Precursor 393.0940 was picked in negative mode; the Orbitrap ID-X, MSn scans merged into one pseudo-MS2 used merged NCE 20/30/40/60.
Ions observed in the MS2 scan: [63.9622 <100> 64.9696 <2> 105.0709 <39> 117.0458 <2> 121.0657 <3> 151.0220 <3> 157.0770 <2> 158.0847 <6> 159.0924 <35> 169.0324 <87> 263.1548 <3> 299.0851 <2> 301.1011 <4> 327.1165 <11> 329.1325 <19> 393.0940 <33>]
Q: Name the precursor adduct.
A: [M-H]-
Q: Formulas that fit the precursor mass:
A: C21H18F4OS (-0.4 ppm), C18H22N2O4S2 (-2.1 ppm), C13H17ClF6N4O (+4.5 ppm); 92 CHNOPSFCl formulas within 5 ppm
Q: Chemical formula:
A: C18H22N2O4S2
Q: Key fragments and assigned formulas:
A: 329.1325 C18H21N2O2S-; 327.1165 C18H19N2O2S-; 301.1011 C16H17N2O2S-; 169.0324 C8H9O2S-; 159.0924 C10H11N2-; 158.0847 C10H10N2-; 105.0709 C8H9-; 63.9622 O2S-
Q: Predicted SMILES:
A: Cc1ccc(C)c(S(=O)(=O)Nc2ccc(N3CCCCS3(=O)=O)cc2)c1
